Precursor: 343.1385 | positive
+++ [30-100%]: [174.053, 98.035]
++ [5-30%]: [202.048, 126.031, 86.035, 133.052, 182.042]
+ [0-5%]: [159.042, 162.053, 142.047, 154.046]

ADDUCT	[M+H]+
FORMULA	C15H17F3N4O2
FRAGMENTS	202.048 C9H7F3NO+, 174.053 C8H7F3N+, 98.035 C3H4N3O+
SMILES	O=C(Cn1cnn(C(C)(C)C)c1=O)Nc1ccc(C(F)(F)F)cc1
INSTRUMENT	Bruker timsTOF Pro 2
COLLISION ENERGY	40 eV
CCS	185.0
